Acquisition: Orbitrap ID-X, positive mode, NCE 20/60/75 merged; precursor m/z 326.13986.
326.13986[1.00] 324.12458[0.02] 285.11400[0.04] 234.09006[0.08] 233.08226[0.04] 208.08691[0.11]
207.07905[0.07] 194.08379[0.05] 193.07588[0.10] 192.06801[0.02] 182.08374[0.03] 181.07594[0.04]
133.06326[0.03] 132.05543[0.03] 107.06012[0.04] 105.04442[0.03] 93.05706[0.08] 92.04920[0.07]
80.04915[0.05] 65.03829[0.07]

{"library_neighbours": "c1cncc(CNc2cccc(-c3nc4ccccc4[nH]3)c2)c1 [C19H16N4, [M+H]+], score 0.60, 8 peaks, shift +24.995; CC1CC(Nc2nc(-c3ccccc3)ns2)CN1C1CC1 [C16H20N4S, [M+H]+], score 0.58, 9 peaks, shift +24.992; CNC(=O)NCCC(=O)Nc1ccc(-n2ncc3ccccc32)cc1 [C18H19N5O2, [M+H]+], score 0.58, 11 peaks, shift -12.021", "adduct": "[M+H]+", "formula": "C20H15N5", "precursor_ion": "C20H16N5+", "fragments": "208.08691 C13H10N3+, 207.07905 C13H9N3+, 193.07588 C13H9N2+, 93.05706 C6H7N+, 92.04920 C6H6N+", "smiles": "c1cc(Nc2nc3ccccc3[nH]2)cc(-c2nc3ccccc3[nH]2)c1"}
